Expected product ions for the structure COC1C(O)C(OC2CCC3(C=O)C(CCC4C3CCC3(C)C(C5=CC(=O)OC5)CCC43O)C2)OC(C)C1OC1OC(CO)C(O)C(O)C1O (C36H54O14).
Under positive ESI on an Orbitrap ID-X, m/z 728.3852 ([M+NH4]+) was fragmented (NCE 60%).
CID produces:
| m/z | INTENSITY | ion |
| :-: | :-: | :-: |
| 71.0488 | 30 | C4H7O+ |
| 83.0489 | 27 | C5H7O+ |
| 85.0281 | 100 | C4H5O2+ |
